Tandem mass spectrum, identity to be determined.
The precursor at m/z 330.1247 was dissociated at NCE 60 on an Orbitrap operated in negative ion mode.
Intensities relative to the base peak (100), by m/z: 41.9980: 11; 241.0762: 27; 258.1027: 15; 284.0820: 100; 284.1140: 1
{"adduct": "[M-H]-", "fragments": "284.0820 C18H10N3O-; 258.1027 C17H12N3-; 241.0762 C17H9N2-; 41.9980 CNO-", "formula": "C20H17N3O2", "smiles": "c1ccc2[nH]c3c(-c4cccc(NC(=O)OCC)c4)nccc3c2c1"}
